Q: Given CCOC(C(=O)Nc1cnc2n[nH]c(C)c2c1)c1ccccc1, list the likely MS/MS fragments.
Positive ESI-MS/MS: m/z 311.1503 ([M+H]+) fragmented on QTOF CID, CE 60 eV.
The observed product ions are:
77.039 = 58 [C6H5+]
132.056 = 58 [C7H6N3+]
169.076 = 41
194.074 = 41
207.092 = 73
208.097 = 42
221.083 = 43 [C13H9N4+]
235.099 = 100 [C14H11N4+]
